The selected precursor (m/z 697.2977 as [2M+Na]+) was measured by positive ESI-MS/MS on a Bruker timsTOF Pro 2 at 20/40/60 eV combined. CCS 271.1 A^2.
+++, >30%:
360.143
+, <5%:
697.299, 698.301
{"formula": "C18H19N5O2", "fragments": "360.143 C18H19N5NaO2+"}
